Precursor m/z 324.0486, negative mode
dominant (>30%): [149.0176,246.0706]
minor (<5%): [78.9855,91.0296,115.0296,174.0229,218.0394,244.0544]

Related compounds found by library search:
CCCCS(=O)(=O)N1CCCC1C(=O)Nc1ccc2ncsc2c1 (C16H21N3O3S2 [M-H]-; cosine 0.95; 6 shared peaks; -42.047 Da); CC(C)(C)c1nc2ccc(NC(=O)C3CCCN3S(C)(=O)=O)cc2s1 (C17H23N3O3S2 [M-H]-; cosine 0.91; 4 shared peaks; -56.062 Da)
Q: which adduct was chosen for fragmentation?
[M-H]-
Which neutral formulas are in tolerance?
C11H9F2N7OS (+0.4 ppm), C8H18F2NO6PS (-0.5 ppm), C13H15N3O3S2 (+1.2 ppm), C12H10F2N5O2P (+5.7 ppm), C9H13ClFN5O5 (-9.4 ppm); 82 CHNOPSFCl formulas within 10 ppm
Molecular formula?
C13H15N3O3S2
Identify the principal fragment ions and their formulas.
246.0706 C12H12N3OS-, 218.0394 C10H8N3OS-, 174.0229 C6H8NO3S-, 149.0176 C7H5N2S-
Translate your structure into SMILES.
c12cc(NC(=O)C3CCCN3S(C)(=O)=O)ccc1ncs2
Name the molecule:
N-(1,3-benzothiazol-6-yl)-1-methanesulfonylpyrrolidine-2-carboxamide
Which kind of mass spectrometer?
Bruker timsTOF Pro 2
CE:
40 eV
CCS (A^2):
184.6
